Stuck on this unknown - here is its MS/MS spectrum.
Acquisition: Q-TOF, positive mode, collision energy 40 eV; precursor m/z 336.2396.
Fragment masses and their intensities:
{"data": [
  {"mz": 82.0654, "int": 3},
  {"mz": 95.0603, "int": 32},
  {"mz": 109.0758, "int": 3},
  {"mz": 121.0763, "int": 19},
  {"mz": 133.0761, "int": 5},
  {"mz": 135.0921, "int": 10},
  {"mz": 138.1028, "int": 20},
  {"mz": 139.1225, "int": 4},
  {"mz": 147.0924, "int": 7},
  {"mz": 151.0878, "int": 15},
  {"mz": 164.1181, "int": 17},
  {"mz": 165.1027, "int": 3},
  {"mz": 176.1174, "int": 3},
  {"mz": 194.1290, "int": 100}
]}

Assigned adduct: [M+H]+. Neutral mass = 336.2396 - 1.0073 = 335.2323 Da.
Within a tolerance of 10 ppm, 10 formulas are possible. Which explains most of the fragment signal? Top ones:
C17H29N5O2 +0.6 ppm, 100%
C14H30FN5O3 -2.8 ppm, 9%
C12H30ClN9 +3.1 ppm, 52%
C15H34N3O3P -4.3 ppm, 9%
C15H28F3N5 +7.9 ppm, 67%
Under C17H29N5O2, m/z 151.0878 reads as C8H11N2O+; under C15H28F3N5 it has no valid formula.
With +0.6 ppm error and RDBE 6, C17H29N5O2 fits the fragments better than the alternatives.
Interpretation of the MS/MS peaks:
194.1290 C10H16N3O+, loss of C7H14N2O
164.1181 C9H14N3+, loss of C8H16N2O2
151.0878 C8H11N2O+, loss of C9H19N3O
147.0924 C9H11N2+, loss of C8H19N3O2
138.1028 C7H12N3+, loss of C10H18N2O2
135.0921 C8H11N2+, loss of C9H19N3O2
133.0761 C8H9N2+, loss of C9H21N3O2
121.0763 C7H9N2+, loss of C10H21N3O2
95.0603 C5H7N2+, loss of C12H23N3O2
Cleaved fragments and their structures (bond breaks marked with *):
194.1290 *CN1CC(CO)C(c2cnn(C)c2)C1
95.0603 *C(*)c1cnn(C)c1
This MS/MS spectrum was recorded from CN1CCN(C(=O)CCN2CC(CO)C(c3cnn(C)c3)C2)CC1, which has the formula C17H29N5O2.
